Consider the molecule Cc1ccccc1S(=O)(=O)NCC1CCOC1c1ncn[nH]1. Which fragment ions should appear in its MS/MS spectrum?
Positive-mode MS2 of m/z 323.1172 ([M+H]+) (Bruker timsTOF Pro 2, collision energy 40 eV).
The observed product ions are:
mass,Abund,assignment
91.0545,87.4,C7H7+
95.0608,8.6,
122.0718,100.0,C6H8N3+
124.0873,13.9,C6H10N3+
134.0718,12.8,C7H8N3+
140.0823,11.1,C6H10N3O+
152.0823,34.3,C7H10N3O+
155.0164,17.9,C7H7O2S+
Ion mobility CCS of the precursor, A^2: 170.0
